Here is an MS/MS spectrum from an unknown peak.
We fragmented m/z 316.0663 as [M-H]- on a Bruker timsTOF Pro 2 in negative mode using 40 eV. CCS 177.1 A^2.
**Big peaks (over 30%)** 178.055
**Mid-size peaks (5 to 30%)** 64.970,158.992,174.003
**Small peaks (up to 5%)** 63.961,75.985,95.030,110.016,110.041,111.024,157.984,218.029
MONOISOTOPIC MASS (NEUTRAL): 317.0733
Which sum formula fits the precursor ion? C13H15FNO5S-
What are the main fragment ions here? 178.055 C6H12NO3S-; 174.003 C6H5FNO2S-; 158.992 C6H4FO2S-
What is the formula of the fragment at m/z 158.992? C6H4FO2S-
From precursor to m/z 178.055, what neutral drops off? C7H3FO2
Provide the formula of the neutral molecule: C13H16FNO5S
What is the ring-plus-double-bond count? 6
Groups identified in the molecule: carboxylic acid, sulfonamide, benzene ring, aryl fluoride
Proposed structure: O=C(O)c1cc(F)cc(S(=O)(=O)NCCOC2CCC2)c1
Identified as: 3-[(2-cyclobutoxyethyl)sulfamoyl]-5-fluorobenzoic acid
